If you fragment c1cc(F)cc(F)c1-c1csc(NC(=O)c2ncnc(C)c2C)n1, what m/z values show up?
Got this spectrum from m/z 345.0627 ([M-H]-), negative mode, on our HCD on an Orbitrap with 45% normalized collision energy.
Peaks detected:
ms2 = {41.9980: 4, 107.0608: 7, 132.0559: 4, 168.9921: 15, 175.0616: 66, 189.9996: 14, 191.0076: 100, 211.0137: 11, 236.9929: 4, 298.0444: 4, 325.0551: 16, 345.0617: 39}
